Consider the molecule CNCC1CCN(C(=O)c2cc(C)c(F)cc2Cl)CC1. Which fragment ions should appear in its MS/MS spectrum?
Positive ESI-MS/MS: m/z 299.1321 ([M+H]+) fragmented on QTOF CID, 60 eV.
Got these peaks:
mz,intensity,formula
171.0031,39,C8H5ClFO+
143.0067,100,C7H5ClF+
123.0003,2,
116.9910,11,
108.0376,16,C7H5F+
107.0302,30,C7H4F+
83.0300,5,
